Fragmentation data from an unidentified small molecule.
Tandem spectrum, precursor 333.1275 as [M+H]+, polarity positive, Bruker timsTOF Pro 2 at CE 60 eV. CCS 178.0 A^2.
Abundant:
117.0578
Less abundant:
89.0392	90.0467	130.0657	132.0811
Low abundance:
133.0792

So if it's [M+H]+, the molecule itself is 333.1275 - 1.0073 = 332.1202 Da.
Elemental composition C17H20N2O3S (+2.3 ppm, RDBE 9), picked from 74 formulas within 10 ppm.
What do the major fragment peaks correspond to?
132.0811 C9H10N+, loss of C8H11NO3S
130.0657 C9H8N+, loss of C8H13NO3S
117.0578 C8H7N+, loss of C9H14NO3S
90.0467 C7H6+, loss of C10H15N2O3S
89.0392 C7H5+, loss of C10H16N2O3S
Parts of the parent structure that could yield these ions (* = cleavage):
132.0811 *CC1(c2ccccn2)CC1
130.0657 *CC1(c2ccccn2)CC1
117.0578 *C1(c2ccccn2)CC1
90.0467 *Cc1cccc(*)c1
Answer: C17H20N2O3S, COCc1cccc(S(=O)(=O)NCC2(c3ccccn3)CC2)c1
